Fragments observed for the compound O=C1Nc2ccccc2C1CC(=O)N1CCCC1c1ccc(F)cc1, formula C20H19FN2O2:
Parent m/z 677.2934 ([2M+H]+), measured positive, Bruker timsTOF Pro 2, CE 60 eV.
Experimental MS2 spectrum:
<mz>109.044 146.061 149.077 151.085 166.103</mz>
<h>3 100 61 2 48</h>
<ann>"C7H6F+" "" "C10H10F+" "C8H11N2O+" "C10H13FN+"</ann>
